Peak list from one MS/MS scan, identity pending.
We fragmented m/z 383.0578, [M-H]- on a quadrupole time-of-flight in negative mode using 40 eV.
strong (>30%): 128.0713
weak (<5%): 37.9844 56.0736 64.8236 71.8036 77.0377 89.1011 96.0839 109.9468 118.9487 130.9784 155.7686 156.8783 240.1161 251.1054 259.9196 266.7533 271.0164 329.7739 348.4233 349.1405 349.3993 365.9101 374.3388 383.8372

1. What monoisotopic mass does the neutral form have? 384.0644
2. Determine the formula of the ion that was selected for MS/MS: C17H17Cl2N2O4-
3. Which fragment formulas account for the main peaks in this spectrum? 128.0713 C6H10NO2-
4. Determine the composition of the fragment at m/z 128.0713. C6H10NO2-
5. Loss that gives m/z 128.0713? C11H7Cl2NO2
6. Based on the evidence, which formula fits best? C17H18Cl2N2O4
7. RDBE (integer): 9
8. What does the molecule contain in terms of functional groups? carboxylic acid; amide; lactam; benzene ring; piperidine; aryl chloride
9. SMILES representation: C(=O)(O)C1CCN(C(=O)C2CCN(c3cc(Cl)ccc3Cl)C2=O)CC1
